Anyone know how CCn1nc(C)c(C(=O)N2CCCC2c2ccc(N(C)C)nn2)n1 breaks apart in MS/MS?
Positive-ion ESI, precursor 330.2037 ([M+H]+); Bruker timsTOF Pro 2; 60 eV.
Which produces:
91.0549 34
118.0534 57
131.0612 46
132.0736 100
133.0783 59
160.0876 43
161.0954 71
176.1191 38
Collision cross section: 183.1
